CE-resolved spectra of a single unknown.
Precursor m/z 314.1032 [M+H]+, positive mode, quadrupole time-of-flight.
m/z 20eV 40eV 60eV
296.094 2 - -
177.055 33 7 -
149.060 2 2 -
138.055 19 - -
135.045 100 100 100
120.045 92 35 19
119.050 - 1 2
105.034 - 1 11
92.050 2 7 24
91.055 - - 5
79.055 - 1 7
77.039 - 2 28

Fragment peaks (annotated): 177.055 C10H9O3+, 138.055 C7H8NO2+, 135.045 C8H7O2+, 120.045 C7H6NO+, 105.034 C7H5O+, 92.050 C6H6N+, 77.039 C6H5+. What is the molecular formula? C17H15NO5. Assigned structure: O=C(CCc1ccc2c(c1)OCO2)Nc1ccccc1C(=O)O.
